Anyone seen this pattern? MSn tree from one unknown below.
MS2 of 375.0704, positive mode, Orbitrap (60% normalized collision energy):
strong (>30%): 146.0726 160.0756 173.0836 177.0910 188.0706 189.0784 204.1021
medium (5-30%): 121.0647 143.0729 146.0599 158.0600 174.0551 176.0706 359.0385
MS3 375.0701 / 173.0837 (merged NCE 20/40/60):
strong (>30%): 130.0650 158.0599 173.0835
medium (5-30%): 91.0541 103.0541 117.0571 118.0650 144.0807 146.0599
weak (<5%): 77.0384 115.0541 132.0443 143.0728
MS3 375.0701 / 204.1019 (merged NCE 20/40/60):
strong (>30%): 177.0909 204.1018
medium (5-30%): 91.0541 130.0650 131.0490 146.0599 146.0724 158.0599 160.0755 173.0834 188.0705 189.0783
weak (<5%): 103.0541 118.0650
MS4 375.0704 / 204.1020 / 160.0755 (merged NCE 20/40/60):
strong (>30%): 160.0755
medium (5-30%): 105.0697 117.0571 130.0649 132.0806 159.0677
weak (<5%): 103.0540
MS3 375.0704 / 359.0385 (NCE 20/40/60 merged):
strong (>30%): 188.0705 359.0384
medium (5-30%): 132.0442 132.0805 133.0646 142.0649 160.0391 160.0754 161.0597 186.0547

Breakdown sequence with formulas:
C18H20BrN2O2+, minus C7H9BrNO gives C11H11NO+
C18H20BrN2O2+, minus C6H6BrN gives C12H14NO2+, minus C2H4O gives C10H10NO+
C18H20BrN2O2+, minus CH4 gives C17H16BrN2O2+
ADDUCT: [M+H]+
FORMULA: C18H19BrN2O2
SMILES: COc1cc2c(cc1OC)C(c1ccc(Br)cc1)=NNC(C)C2
NAME: 1-(4-Bromophenyl)-7,8-dimethoxy-4-methyl-4,5-dihydro-3H-benzo[d][1,2]diazepine
